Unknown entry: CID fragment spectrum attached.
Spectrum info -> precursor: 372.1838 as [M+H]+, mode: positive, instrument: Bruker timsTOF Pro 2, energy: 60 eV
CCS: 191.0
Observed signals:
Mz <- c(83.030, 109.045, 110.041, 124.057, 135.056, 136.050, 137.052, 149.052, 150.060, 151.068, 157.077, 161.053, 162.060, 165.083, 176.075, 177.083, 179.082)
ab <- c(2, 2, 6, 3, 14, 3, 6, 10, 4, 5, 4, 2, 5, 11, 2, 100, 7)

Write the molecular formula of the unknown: C19H22FN5O2
Q: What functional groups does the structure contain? amide, benzene ring, imidazole, pyrazole, aryl fluoride
Can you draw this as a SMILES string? CC1Cc2c(C(=O)NCCc3nc4c(F)cccc4n3C)n[nH]c2C(C)O1
